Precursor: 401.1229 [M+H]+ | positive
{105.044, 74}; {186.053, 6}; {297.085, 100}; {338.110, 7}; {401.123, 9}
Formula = C20H15F3N4O2
Fragments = 338.110 C19H14F2N3O+, 297.085 C14H12F3N2O2+, 105.044 C6H5N2+
Class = Benzene and substituted derivatives / Trifluoromethylbenzenes
Smiles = CC(=O)C1=C(C)N(c2cccc(C(F)(F)F)c2)C(=O)NC1c1ccc(C#N)nc1
Instrument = Orbitrap ID-X
Collision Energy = 30% (normalized)
